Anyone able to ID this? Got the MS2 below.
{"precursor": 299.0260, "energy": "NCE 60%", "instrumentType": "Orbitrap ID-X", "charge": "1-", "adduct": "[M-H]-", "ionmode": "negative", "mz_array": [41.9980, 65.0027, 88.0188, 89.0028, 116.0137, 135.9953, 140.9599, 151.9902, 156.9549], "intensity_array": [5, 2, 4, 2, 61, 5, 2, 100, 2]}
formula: C12H13ClN2O3S
smiles: CC(C)(C)C(=O)NS(=O)(=O)c1ccc(C#N)c(Cl)c1
